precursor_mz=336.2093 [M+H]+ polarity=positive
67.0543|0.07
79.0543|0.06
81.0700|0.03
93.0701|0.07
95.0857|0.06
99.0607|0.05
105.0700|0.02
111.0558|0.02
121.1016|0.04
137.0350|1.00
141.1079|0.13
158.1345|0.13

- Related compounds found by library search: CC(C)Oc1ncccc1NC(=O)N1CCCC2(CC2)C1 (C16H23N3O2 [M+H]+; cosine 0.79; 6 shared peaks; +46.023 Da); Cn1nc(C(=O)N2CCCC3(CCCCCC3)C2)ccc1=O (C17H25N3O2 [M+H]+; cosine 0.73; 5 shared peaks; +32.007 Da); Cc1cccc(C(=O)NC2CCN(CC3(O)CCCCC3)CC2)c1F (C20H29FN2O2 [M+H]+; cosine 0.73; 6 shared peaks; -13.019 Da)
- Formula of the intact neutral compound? C18H26FN3O2
- Annotated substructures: urea; pyridine; piperidine; pyrrolidine
- Structure, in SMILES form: CC(C)Oc1cnccc1NC(=O)N1C2CCC1CC(CCF)C2
- Instrument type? Orbitrap ID-X
- Energy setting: NCE 60
